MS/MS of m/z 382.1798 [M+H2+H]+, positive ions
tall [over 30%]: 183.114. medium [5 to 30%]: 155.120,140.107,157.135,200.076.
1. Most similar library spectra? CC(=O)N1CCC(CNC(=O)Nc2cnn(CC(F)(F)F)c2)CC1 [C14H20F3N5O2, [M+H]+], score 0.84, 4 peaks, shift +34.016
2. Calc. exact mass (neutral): 379.1566
3. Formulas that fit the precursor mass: C18H25N3O4S (+0.8 ppm), C11H28ClFN5O4P (+4.6 ppm), C16H22FN7OS (-5.8 ppm), C15H27Cl2N5O2 (+7.1 ppm); 86 CHNOPSFCl formulas within 10 ppm
4. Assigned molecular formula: C18H25N3O4S
5. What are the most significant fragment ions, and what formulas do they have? 200.076 C9H14NO2S+; 183.114 C9H15N2O2+; 155.120 C8H15N2O+; 140.107 C8H14NO+
6. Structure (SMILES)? O=S(=O)(CC)c1cccc(CNC(=O)NC2CCN(C3CCC3)C2=O)c1
7. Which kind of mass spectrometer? Bruker timsTOF Pro 2
8. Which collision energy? 20 eV
9. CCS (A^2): 187.5
